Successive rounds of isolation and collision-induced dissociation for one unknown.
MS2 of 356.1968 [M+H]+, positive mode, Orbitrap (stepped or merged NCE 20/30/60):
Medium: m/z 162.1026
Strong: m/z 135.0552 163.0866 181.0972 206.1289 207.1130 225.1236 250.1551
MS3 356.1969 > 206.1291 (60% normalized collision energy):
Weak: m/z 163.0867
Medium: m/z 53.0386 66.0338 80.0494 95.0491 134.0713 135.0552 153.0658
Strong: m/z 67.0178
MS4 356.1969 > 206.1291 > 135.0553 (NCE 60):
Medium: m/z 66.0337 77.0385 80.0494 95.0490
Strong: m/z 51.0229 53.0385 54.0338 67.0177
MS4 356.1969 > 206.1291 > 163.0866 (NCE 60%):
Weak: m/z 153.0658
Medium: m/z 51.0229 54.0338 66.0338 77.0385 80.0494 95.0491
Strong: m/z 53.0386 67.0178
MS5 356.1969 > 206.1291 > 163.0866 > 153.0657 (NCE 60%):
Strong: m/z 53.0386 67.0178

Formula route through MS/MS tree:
C20H26N3O3+ -(C9H10O2)-> C11H16N3O+ -(C4H9N)-> C7H7N2O+
C20H26N3O3+ -(C9H10O2)-> C11H16N3O+ -(C2H5N)-> C9H11N2O+
Formula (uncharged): C20H25N3O3
Please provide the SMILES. CCn1nc(C(=O)N2CCOc3ccccc3C2)c2c1C(C)OC(C)C2
